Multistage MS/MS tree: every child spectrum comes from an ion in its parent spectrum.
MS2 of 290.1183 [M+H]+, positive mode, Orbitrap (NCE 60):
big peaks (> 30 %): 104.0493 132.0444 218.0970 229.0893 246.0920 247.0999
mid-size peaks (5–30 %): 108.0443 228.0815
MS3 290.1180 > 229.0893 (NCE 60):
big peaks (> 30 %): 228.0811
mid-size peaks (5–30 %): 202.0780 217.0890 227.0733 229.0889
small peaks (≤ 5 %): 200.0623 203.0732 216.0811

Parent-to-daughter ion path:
C19H16NO2+ -(C2H5O2)-> C17H11N+
formula: C19H15NO2
smiles: c1cc(C(=O)C=Cc2cccnc2)cc2ccc(OC)cc12
